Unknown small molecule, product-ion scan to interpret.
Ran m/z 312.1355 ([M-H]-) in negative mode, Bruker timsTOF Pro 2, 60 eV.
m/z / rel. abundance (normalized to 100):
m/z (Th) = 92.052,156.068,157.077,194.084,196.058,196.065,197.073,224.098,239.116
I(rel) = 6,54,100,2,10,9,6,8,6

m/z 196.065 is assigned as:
C12H8N2O-
Elemental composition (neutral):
C17H19N3O3
What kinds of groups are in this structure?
carboxylic acid; amide; benzene ring; pyrrolidine; pyrazole
Candidate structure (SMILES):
Cc1cc(C(=O)N2CCCC2(C)C(=O)O)ccc1-n1cccn1
